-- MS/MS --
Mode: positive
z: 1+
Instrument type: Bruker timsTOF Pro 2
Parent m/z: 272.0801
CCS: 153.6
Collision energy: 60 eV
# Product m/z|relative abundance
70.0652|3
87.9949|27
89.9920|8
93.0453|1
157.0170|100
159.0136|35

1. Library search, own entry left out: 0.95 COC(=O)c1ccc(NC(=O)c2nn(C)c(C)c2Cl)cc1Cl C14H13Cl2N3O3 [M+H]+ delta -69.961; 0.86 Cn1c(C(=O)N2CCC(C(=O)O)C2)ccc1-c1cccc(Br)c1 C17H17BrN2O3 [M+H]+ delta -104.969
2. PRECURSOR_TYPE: [M+H]+
3. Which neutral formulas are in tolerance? C11H14ClN3O3 (+1.7 ppm), C9H10FN5O4 (+4.2 ppm), C9H19ClNO4P (-4.4 ppm); 25 CHNOPSFCl formulas within 10 ppm
4. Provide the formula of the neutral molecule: C11H14ClN3O3
5. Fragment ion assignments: 157.0170 C6H6ClN2O+, 70.0652 C4H8N+
6. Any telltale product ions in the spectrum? 70.0652 = pyrrolinium (proline/pyrrolidine immonium)
7. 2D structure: C1CCN(C(=O)c2nn(C)c(C)c2Cl)C1C(=O)O
8. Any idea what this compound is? (2S)-1-(4-chloro-1,5-dimethyl-1H-pyrazole-3-carbonyl)pyrrolidine-2-carboxylic acid
